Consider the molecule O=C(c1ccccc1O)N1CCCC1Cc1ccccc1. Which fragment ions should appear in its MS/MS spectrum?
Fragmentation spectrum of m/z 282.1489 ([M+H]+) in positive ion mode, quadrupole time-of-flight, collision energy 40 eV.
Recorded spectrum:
#m/z,intensidade [%],atribuição
70.0655,8,C4H8N+
91.0546,33,C7H7+
93.0338,8,C6H5O+
117.0704,9,C9H9+
121.0288,100,C7H5O2+
145.1018,8,C11H13+
162.1282,10,C11H16N+
